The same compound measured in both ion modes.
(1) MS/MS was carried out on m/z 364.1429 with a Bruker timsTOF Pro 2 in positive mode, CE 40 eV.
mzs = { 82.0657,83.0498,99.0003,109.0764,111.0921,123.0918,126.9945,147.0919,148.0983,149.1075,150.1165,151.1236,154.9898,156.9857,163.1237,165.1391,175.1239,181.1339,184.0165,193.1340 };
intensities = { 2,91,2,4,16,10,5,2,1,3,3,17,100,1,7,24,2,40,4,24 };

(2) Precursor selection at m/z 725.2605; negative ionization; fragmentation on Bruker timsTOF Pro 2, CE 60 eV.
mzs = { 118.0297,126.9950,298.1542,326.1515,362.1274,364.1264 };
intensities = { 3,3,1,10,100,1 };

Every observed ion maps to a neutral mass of 363.1356 from 364.1429 as [M+H]+, 363.1339 from 725.2605 as [2M-H]-.
1. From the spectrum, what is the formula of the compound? C18H22ClN3O3
2. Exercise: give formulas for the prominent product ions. from the [M+H]+ precursor, 193.1340 C11H17N2O+, 181.1339 C10H17N2O+, 165.1391 C10H17N2+, 154.9898 C7H4ClO2+, 83.0498 C5H7O+
3. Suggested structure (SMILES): N(CC1CCOC1c1c(C)nn(C)c1C)C(=O)c1cc(O)ccc1Cl
4. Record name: rac-2-chloro-5-hydroxy-N-{[(2R,3S)-2-(1,3,5-trimethyl-1H-pyrazol-4-yl)oxolan-3-yl]methyl}benzamide
